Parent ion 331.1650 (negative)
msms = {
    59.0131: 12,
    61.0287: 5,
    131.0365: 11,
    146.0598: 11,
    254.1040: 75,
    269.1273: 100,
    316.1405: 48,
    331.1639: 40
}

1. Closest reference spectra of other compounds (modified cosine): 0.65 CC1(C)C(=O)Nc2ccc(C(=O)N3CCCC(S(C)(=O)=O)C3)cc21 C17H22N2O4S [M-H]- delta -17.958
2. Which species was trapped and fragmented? [M-H]-
3. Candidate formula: C18H24N2O4
4. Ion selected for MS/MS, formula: C18H23N2O4-
5. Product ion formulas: 316.1405 C17H20N2O4-; 269.1273 C16H17N2O2-; 254.1040 C15H14N2O2-; 146.0598 C9H8NO-; 131.0365 C8H5NO-; 61.0287 C2H5O2-; 59.0131 C2H3O2-
6. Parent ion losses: CH3 (a methyl radical) to 316.1405
7. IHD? 8
8. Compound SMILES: COc1ccc2cc(C(=O)NCC3(OCCO)CCCC3)[nH]c2c1
9. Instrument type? Orbitrap ID-X
10. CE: NCE 30
